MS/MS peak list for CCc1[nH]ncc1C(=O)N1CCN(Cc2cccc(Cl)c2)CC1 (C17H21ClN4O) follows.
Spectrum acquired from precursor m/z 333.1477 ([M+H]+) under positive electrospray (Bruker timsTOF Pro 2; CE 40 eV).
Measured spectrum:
211.1005;19 C11H16ClN2+ | 125.0159;22 C7H6Cl+ | 123.0561;100 C6H7N2O+ | 95.0612;5 C5H7N2+ | 85.0770;4 C4H9N2+
